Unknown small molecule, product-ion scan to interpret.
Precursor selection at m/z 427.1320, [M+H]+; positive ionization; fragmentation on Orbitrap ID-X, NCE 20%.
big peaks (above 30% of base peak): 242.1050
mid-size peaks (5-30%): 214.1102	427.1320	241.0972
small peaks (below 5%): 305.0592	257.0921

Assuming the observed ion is [M+H]+, M is 427.1320 - 1.0073 = 426.1247 Da.
Note: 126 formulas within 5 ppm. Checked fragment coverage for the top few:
C20H24F2N2O2S2 0.0 ppm, 100%
C14H18N8O8 -0.1 ppm, 100%
C22H22N2O5S -0.5 ppm, 100%
C15H17ClF2N10O +0.9 ppm, 100%
C20H16F2N6O3 -1.1 ppm, 100%
No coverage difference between C22H22N2O5S and C14H18N8O8 was observed; formula = C22H22N2O5S (-0.5 ppm, RDBE 13).
Fragment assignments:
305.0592 C14H13N2O4S+, loss of C8H10O
241.0972 C14H13N2O2+, loss of C8H10O3S
Suggested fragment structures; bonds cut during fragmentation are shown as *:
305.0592 *S(=O)(=O)Nc1ccc2c(c1)N(C(=O)c1ccco1)CCC2
241.0972 *Nc1ccc2c(c1)N(C(=O)c1ccco1)CCC2
Hence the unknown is S(=O)(=O)(Nc1ccc2c(c1)N(C(=O)c1ccco1)CCC2)c1cc(C)ccc1OC, corresponding to C22H22N2O5S.
